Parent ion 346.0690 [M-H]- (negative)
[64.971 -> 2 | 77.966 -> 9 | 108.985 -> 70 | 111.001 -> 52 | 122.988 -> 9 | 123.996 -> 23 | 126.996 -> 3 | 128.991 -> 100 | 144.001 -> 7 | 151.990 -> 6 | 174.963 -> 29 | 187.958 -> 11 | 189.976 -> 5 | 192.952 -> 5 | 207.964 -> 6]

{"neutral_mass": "347.0758", "formula": "C15H19ClFNO3S", "smiles": "O=S(=O)(NCC1CCOC2(CCC2)C1)c1ccc(Cl)cc1F", "instrument": "Bruker timsTOF Pro 2", "collision_energy": "60 eV", "ccs": "179.7"}
